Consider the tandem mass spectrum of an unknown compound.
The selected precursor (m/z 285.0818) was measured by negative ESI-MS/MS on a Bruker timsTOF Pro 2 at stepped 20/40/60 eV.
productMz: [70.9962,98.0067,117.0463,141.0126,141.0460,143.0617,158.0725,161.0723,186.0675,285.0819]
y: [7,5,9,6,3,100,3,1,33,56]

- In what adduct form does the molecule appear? [M-H]-
- Neutral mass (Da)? 286.0888
- Precursor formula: C14H13N4OS-
- Write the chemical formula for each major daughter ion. 186.0675 C10H8N3O-, 143.0617 C9H7N2-, 141.0126 C5H5N2OS-, 117.0463 C7H5N2-, 98.0067 C4H4NS-
- The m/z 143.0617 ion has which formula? C9H7N2-
- How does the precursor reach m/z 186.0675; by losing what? C4H5NS
- Which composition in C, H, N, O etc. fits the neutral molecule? C14H14N4OS
- DBE: 10
- Groups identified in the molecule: amide, benzene ring, imidazole, thiazole
- Structure, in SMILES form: c1ccc2nc(C(C)NC(=O)c3scnc3C)[nH]c2c1
